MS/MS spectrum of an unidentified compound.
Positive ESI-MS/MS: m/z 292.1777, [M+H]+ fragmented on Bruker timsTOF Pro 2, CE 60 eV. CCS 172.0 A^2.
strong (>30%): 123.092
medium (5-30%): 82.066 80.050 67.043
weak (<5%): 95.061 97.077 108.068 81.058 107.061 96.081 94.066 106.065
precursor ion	C14H22N5O2+
fragments	123.092 C7H11N2+; 82.066 C5H8N+; 80.050 C5H6N+
formula	C14H21N5O2
rdbe	7
groups	amide, pyrazole
smiles	CC(=O)NC(C)(C)c1noc(C(C)c2c(C)n[nH]c2C)n1
